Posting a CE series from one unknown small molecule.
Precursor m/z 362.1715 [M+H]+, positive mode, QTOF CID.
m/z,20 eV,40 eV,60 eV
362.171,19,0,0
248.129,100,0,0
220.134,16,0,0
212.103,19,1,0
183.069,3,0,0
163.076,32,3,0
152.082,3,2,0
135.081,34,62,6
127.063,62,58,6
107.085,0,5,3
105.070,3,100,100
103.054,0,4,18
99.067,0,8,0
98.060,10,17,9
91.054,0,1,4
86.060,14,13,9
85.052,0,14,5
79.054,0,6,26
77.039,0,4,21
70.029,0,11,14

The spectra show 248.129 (C14H18NO3+) as the strongest signal at low energy, with 105.070 (C8H9+) taking its place at high energy.
FRAGMENTS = 248.129 C14H18NO3+; 220.134 C13H18NO2+; 212.103 C9H14N3O3+; 163.076 C10H11O2+; 135.081 C9H11O+; 127.063 C6H9NO2+; 105.070 C8H9+; 103.054 C8H7+
FORMULA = C18H23N3O5
NAME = 2-(2,6-dimethylphenoxy)-1-{3-[5-(methoxymethyl)-1,2,4-oxadiazol-3-yl]morpholin-4-yl}ethan-1-one
SMILES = COCc1nc(C2COCCN2C(=O)COc2c(C)cccc2C)no1
